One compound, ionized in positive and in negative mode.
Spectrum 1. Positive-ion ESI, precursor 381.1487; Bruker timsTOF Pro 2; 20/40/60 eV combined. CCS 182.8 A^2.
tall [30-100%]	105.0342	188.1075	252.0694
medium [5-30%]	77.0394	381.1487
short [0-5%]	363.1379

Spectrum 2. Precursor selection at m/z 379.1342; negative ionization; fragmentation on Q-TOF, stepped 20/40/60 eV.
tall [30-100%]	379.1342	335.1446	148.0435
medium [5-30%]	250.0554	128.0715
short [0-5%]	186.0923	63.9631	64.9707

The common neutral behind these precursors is 380.1414 from 381.1487 as [M+H]+, 380.1415 from 379.1342 as [M-H]-.
formula: C18H24N2O5S
fragments: from the [M-H]- precursor, 335.1446 C17H23N2O3S-; 250.0554 C12H12NO3S-; 186.0923 C12H12NO-; 148.0435 C5H10NO2S-; 128.0715 C6H10NO2-
smiles: O=S(=O)(C1CCCN(C(=O)c2ccccc2)C1)N1CCCC(C(=O)O)C1
name: 1-[(1-benzoylpiperidin-3-yl)sulfonyl]piperidine-3-carboxylic acid
